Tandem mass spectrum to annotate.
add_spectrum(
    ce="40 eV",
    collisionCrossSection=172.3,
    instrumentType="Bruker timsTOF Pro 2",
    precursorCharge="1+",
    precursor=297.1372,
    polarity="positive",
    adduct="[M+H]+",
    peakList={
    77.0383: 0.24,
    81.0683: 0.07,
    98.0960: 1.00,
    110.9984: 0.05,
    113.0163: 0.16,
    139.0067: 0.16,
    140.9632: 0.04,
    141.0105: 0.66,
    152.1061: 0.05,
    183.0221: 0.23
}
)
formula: C15H21ClN2O2
smiles: c1(Cl)ccc(OCCC(=O)N2CCC(N)CC2C)cc1
